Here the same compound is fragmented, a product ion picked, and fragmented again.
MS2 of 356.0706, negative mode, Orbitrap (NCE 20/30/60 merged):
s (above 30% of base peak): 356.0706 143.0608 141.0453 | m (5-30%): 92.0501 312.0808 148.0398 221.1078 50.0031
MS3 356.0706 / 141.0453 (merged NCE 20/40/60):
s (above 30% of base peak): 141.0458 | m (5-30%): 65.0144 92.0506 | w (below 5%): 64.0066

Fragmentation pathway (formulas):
C17H14N3O4S-, minus C8H9NO4S gives C9H5N2-
{"adduct": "[M-H]-", "formula": "C17H15N3O4S", "smiles": "Cc1cc(NS(=O)(=O)c2cnn(-c3ccccc3)c2)cc(C(=O)O)c1"}
